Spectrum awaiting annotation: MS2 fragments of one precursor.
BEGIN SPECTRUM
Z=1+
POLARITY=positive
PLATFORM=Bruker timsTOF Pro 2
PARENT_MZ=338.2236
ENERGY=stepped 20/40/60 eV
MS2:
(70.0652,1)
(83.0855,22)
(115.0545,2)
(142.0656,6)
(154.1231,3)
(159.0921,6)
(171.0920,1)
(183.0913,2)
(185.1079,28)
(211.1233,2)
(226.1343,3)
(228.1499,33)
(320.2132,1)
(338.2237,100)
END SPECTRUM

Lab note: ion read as [M+H]+, so M = 338.2236 - 1.0073 = 337.2163 Da.
Formula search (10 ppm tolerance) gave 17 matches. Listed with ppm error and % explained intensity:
C21H27N3O +2.7 ppm, 99%
C11H28FN9S -2.7 ppm, 76%
C11H25F2N9O +3.9 ppm, 85%
C13H31N5O3S +4.6 ppm, 60%
C14H24FN9 +7.3 ppm, 90%
Discriminating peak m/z 320.2132: C21H27N3O explains as C21H26N3+; C14H24FN9 has no candidate.
Final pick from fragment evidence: C21H27N3O, at +2.7 ppm, RDBE 10.
Product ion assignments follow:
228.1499 C14H18N3+, loss of C7H10O
226.1343 C14H16N3+, loss of C7H12O
185.1079 C12H13N2+, loss of C9H15NO
159.0921 C10H11N2+, loss of C11H17NO
142.0656 C10H8N+, loss of C11H20N2O
83.0855 C6H11+, loss of C15H17N3O
Bond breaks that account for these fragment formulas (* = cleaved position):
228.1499 *N1CCN(c2cc(C)c3ccccc3n2)CC1
226.1343 *N1CCN(c2cc(C)c3ccccc3n2)CC1
159.0921 *N(*)c1cc(C)c2ccccc2n1
142.0656 *c1cc(C)c2ccccc2n1
Formula C21H27N3O - structure Cc1cc(N2CCN(C(=O)C3CCCCC3)CC2)nc2ccccc12.
